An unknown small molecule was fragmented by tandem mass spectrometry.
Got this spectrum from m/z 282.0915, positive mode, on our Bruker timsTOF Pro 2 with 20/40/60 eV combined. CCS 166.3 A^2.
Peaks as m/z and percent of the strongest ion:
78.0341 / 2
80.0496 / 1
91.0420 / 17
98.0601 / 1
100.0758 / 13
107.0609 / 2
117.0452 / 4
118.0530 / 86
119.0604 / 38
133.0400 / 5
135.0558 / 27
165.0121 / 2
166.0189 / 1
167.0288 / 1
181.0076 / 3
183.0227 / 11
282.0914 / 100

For [M+H]+ the neutral molecule weighs 282.0915 - 1.0073 = 281.0842.
Of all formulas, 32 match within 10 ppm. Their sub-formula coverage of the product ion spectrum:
C10H9F2N7O +2.0 ppm, 99%
C12H15N3O3S +2.9 ppm, 100%
C10H20NO4PS -3.0 ppm, 99%
C10H17FNO5P +4.9 ppm, 99%
C13H8FN7 +6.1 ppm, 98%
Fragment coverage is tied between C12H15N3O3S and C10H9F2N7O; the assignment is C12H15N3O3S (+2.9 ppm, RDBE 7).
Top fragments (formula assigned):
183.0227 C7H7N2O2S+, loss of C5H9NO
119.0604 C7H7N2+, loss of C5H9NO3S
118.0530 C7H6N2+, loss of C5H10NO3S
117.0452 C7H5N2+, loss of C5H11NO3S
100.0758 C5H10NO+, loss of C7H6N2O2S
The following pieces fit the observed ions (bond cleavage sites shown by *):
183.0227 *S(=O)(=O)c1c[nH]c2ncccc12
119.0604 *c1c[nH]c2ncccc12
118.0530 *c1c[nH]c2ncccc12
117.0452 *c1c[nH]c2ncccc12
In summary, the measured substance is CC1CN(S(=O)(=O)c2c[nH]c3ncccc23)CCO1, of composition C12H15N3O3S.
